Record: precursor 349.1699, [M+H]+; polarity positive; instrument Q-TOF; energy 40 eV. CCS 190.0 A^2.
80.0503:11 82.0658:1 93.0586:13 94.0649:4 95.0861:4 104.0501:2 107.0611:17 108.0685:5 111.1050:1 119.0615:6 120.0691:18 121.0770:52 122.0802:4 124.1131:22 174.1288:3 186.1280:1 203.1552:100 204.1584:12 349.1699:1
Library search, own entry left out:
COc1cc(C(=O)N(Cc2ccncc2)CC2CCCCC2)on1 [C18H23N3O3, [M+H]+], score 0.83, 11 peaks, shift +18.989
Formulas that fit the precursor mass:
C17H21F5N2 (+0.4 ppm), C15H18F2N8 (+1.1 ppm), C17H24N4O2S (+1.8 ppm), C22H21FN2O (-3.4 ppm), C13H24N4O7 (-5.4 ppm); 58 CHNOPSFCl formulas within 10 ppm
Which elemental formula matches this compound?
C17H24N4O2S
What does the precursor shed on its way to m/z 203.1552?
C4H6N2O2S
Which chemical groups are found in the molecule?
sulfonamide; pyridine; pyrazole
Connectivity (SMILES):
Cn1cc(S(=O)(=O)N(Cc2ccncc2)CC2CCCCC2)cn1
